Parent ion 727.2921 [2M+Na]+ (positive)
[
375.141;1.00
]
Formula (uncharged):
C17H19F3N4O
Formula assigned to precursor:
C34H38F6N8NaO2+
MS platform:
Bruker timsTOF Pro 2
CE:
40 eV
CCS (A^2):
257.8
